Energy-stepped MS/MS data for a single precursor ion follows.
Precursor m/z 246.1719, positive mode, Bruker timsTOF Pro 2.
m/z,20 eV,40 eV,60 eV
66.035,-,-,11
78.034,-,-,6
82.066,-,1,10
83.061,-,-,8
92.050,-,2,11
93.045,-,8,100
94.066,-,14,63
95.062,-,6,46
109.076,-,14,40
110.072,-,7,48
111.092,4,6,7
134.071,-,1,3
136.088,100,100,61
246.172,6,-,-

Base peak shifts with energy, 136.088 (C7H10N3+) first, then 93.045 (C5H5N2+) at the top of the ramp.
adduct	[M+H]+
fragments	136.088 C7H10N3+, 110.072 C5H8N3+, 109.076 C6H9N2+, 95.062 C5H7N2+, 94.066 C6H8N+, 93.045 C5H5N2+, 92.050 C6H6N+, 66.035 C4H4N+
formula	C13H19N5
smiles	n1(CCNc2ncc(C)cn2)ccnc1C(C)C
